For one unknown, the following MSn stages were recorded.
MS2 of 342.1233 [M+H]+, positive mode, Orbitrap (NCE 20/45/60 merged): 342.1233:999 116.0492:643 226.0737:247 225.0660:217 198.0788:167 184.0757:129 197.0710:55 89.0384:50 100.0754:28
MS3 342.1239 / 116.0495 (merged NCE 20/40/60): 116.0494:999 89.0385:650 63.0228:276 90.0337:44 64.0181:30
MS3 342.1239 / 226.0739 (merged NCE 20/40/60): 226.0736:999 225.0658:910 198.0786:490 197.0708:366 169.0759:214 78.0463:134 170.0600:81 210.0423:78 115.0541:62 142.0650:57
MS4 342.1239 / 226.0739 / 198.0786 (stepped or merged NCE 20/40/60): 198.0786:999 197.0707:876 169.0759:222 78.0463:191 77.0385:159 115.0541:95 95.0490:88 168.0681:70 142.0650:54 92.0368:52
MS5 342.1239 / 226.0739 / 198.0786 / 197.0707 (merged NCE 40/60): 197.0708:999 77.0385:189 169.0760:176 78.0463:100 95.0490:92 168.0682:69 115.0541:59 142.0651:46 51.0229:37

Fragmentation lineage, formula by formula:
C21H16N3O2+, minus C13H10N2O2 gives C8H6N+
C21H16N3O2+, minus C8H6N gives C13H10N2O2+, minus CO gives C12H10N2O+, minus H gives C12H9N2O+
Q: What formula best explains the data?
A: C21H15N3O2
Q: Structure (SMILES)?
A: c1cc(CN2C(=O)c3cccnc3Oc3ccc(C)cc32)ccc1C#N
Q: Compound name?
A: 4-{[8-methyl-5-oxopyrido[2,3-b][1,5]benzoxazepin-6(5H)-yl]methyl}benzonitrile
